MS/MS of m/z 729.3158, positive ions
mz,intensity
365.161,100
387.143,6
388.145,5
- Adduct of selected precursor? [2M+H]+
- Formula: C20H20N4O3
- Interpreted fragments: 365.161 C20H21N4O3+
- How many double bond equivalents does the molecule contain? 13
- Instrument: Bruker timsTOF Pro 2
- Collision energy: 20 eV
- Collision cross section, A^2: 250.9
